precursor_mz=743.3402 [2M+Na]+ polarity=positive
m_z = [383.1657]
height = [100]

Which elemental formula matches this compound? C19H22F2N4O
Which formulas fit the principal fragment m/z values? 383.1657 C19H22F2N4NaO+
What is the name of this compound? N-[(1-cyclopentyl-1H-pyrazol-3-yl)methyl]-5,7-difluoro-1,2,3,4-tetrahydroisoquinoline-2-carboxamide
Q: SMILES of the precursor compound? O=C(NCc1ccn(C2CCCC2)n1)N1CCc2c(F)cc(F)cc2C1
MS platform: Bruker timsTOF Pro 2
Which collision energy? 60 eV
Collision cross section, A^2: 257.0
